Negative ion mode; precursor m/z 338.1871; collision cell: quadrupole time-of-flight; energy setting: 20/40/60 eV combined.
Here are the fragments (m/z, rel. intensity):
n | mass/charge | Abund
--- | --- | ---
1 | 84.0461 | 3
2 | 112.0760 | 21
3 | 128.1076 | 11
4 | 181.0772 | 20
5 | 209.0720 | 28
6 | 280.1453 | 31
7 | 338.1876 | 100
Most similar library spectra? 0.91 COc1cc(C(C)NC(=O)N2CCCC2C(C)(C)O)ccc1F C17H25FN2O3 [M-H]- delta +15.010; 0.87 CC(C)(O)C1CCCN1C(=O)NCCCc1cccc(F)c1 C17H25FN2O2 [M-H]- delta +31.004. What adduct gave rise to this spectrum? [M-H]-. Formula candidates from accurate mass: C20H25N3O2 (-0.9 ppm), C18H24F3N3 (+6.3 ppm), C15H31ClFN3S (+9.6 ppm); 28 CHNOPSFCl formulas within 10 ppm. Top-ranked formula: C20H25N3O2. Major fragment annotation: 280.1453 C17H18N3O-, 209.0720 C13H9N2O-, 181.0772 C12H9N2-, 128.1076 C7H14NO-, 112.0760 C6H10NO-. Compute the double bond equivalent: 10. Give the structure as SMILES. CC(C)(O)C1CCCN1C(=O)NCc1cccc(-c2ccccn2)c1.
